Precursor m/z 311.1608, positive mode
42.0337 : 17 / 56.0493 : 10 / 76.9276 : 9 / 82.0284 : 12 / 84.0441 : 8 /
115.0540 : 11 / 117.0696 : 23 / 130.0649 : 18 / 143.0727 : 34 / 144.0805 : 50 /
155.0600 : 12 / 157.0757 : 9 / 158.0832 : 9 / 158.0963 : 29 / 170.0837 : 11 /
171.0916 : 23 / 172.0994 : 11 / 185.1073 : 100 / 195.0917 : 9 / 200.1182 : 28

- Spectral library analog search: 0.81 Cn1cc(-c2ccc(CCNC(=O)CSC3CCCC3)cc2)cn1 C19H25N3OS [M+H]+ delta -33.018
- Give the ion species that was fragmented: [M+H]+
- Candidate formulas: C15H28ClFOS (+0.6 ppm), C16H18N6O (-2.2 ppm), C13H27O6P (-3.2 ppm), C13H27FN2OS2 (-4.4 ppm); 17 CHNOPSFCl formulas within 5 ppm
- Molecular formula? C16H18N6O
- Annotated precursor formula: C16H19N6O+
- Fragment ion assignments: 200.1182 C12H14N3+; 185.1073 C12H13N2+; 171.0916 C11H11N2+
- double_bond_equivalents: 11
- Proposed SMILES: Cn1cc(-c2ccc(CCNC(=O)c3cn(C)nn3)cc2)cn1
- Proposed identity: 1-methyl-N-{2-[4-(1-methyl-1H-pyrazol-4-yl)phenyl]ethyl}-1H-1,2,3-triazole-4-carboxamide
- Which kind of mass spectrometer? Orbitrap ID-X
- CE: NCE 60%
